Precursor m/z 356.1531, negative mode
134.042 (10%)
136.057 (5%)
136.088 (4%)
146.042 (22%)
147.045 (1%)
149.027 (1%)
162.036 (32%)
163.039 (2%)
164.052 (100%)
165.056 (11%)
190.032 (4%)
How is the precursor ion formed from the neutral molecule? [M-H]-
Formula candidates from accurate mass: C18H20FN5O2 (+0.8 ppm), C21H27NS2 (+5.3 ppm), C12H22F3N5O4 (-5.6 ppm); 50 CHNOPSFCl formulas within 10 ppm
What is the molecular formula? C18H20FN5O2
Identify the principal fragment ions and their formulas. 164.052 C9H7FNO-; 162.036 C9H5FNO-; 146.042 C9H5FN-
Fragment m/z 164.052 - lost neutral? C9H12N4O
Structure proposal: O=C1CC(C(=O)NCc2nnc3n2CCCCC3)c2ccc(F)cc2N1
MS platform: Bruker timsTOF Pro 2
Energy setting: 40 eV
Collision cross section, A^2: 178.9
